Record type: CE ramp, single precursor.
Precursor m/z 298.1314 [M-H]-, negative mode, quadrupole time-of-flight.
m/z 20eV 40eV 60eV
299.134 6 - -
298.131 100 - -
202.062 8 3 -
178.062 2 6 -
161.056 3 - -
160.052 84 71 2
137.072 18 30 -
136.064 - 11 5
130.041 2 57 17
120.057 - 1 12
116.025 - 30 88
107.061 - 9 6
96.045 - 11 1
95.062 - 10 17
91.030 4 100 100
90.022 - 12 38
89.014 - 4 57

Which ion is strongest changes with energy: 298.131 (C15H16N5O2-) at the low end, 91.030 (C5H3N2-) at the high end.
FORMULA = C15H17N5O2
SMILES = Cc1n[nH]c(C)c1C1COCCN1C(=O)c1ccc(C#N)[nH]1
